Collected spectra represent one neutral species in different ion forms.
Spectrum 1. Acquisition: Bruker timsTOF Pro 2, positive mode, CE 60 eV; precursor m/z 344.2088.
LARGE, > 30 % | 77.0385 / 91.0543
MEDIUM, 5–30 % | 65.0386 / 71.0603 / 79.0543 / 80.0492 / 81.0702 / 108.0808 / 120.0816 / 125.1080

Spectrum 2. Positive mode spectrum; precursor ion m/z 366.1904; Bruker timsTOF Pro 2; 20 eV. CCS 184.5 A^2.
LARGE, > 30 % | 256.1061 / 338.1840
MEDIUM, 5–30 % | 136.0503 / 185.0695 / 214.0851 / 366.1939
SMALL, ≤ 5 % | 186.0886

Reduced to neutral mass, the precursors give 343.2015 from 344.2088 as [M+H]+, 343.2012 from 366.1904 as [M+Na]+.
{"formula": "C18H25N5O2", "fragments": "from the [M+Na]+ precursor, 338.1840 C18H25N3NaO2+, 256.1061 C12H15N3NaO2+, 186.0886 C10H13NNaO+, 185.0695 C9H10N2NaO+, 136.0503 C6H6N3O+", "smiles": "C#CCCC1(CCC(=O)NC(C)c2nc(C3CCCCC3)no2)N=N1", "name": "3-[3-(but-3-yn-1-yl)-3H-diazirin-3-yl]-N-[1-(3-cyclohexyl-1,2,4-oxadiazol-5-yl)ethyl]propanamide"}
